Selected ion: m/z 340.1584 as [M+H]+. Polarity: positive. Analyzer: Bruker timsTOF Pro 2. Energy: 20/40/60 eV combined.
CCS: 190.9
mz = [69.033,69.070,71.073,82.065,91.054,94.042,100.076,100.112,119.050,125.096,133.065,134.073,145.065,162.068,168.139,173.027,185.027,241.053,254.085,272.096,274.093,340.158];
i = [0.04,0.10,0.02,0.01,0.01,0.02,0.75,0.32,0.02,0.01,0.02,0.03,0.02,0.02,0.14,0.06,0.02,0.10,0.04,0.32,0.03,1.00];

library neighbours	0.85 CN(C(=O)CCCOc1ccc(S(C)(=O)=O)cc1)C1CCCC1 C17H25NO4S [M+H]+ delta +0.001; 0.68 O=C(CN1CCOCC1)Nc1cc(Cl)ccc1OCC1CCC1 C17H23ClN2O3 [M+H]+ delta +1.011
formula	C17H25NO4S
fragments	272.096 C12H18NO4S+, 254.085 C12H16NO3S+, 241.053 C11H13O4S+, 173.027 C7H9O3S+, 168.139 C10H18NO+, 100.112 C6H14N+, 100.076 C5H10NO+, 69.070 C5H9+
smiles	c1(OCCCC(=O)N(C)C(C)C2CC2)ccc(S(C)(=O)=O)cc1
